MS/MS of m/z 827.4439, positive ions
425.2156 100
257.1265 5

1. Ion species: [2M+Na]+
2. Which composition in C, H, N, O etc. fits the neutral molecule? C21H30N4O4
3. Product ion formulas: 425.2156 C21H30N4NaO4+, 257.1265 C13H18N2NaO2+
4. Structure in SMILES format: CCCN1CC(NC(=O)N2CCN(C(=O)c3ccc(C)c(OC)c3)CC2)CC1=O
5. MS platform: Bruker timsTOF Pro 2
6. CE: stepped 20/40/60 eV
7. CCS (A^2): 278.1
